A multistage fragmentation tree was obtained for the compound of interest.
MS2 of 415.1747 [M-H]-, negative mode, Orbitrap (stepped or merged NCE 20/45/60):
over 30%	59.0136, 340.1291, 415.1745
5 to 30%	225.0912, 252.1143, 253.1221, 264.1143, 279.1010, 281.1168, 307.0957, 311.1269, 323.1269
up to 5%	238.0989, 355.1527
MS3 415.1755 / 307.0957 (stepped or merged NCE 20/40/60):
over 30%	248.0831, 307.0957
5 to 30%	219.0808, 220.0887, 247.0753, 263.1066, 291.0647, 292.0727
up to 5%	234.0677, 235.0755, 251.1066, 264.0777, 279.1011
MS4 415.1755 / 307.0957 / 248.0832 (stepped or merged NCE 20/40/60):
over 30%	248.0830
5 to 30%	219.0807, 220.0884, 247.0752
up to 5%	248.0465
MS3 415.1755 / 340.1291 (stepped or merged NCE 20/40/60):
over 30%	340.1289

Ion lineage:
C23H27O7-, minus C4H12O3 gives C19H15O4-, minus C2H3O2 gives C17H12O2-
C23H27O7-, minus C3H7O2 gives C20H20O5-
So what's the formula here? C23H28O7. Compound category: Steroids and steroid derivatives. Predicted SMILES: COC(=O)C1(C)C(=O)C=CC2(C)c3c(O)cc(C(C)C)cc3C(O)C(OC(C)=O)C12. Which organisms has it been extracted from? Leonurus sibiricus, Chaiturus marrubiastrum.
